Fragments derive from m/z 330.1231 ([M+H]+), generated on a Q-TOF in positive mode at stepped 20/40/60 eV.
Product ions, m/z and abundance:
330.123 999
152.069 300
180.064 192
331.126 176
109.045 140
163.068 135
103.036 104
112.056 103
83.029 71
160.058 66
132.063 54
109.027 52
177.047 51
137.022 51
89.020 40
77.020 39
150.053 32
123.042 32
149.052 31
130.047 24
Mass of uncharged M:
329.1151
Formula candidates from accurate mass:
C10H13F2N9O2 (-0.6 ppm), C10H21F2N5OS2 (+0.8 ppm), C20H15N3O2 (-1.8 ppm), C15H15F4N3O (+2.1 ppm); 53 CHNOPSFCl formulas within 10 ppm
Formula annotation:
C15H15F4N3O
Which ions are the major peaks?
152.069 C6H9F3N+; 132.063 C6H8F2N+; 103.036 C5H5F2+
Output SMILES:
Cc1ccc(-c2noc(C3CN(C)CC3C(F)(F)F)n2)cc1F
